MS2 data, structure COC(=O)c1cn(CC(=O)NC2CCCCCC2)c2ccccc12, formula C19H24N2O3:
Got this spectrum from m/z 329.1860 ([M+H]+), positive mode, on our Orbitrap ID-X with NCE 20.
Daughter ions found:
55.0541  7 [C4H7+] | 97.1010  18 [C7H13+] | 173.0709  2 [C10H9N2O+] | 177.0909  6 | 188.0704  36 [C11H10NO2+] | 201.0656  83 [C11H9N2O2+] | 216.0655  3 [C12H10NO3+] | 233.0919  7 [C12H13N2O3+] | 297.1595  100 [C18H21N2O2+] | 329.1856  7 [C19H25N2O3+]
